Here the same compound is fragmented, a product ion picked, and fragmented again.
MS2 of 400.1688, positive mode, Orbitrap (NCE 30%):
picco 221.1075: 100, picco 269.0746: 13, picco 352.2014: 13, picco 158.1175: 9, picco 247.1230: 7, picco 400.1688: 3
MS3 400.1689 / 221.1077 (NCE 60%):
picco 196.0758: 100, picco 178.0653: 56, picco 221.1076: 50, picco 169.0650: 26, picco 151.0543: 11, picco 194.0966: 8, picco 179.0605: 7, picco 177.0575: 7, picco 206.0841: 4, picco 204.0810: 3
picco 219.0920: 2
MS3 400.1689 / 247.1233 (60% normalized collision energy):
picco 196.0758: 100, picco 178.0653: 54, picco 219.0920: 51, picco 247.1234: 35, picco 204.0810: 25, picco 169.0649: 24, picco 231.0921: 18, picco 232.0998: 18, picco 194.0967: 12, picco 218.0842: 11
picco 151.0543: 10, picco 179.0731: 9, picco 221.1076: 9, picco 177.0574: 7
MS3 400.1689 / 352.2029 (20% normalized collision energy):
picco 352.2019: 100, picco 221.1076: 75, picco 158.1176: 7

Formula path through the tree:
C21H26N3O3S+, minus C6H13NO3S gives C15H13N2+
C21H26N3O3S+, minus C4H11NO3S gives C17H15N2+
C21H26N3O3S+, minus OS gives C21H26N3O2+
1. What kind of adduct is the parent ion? [M+H]+
2. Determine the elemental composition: C21H25N3O3S
3. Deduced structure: [O-][S+]1c2ccccc2N=C(N2CCN(CCOCCO)CC2)c2ccccc21
4. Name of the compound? Quetiapine Sulfoxide
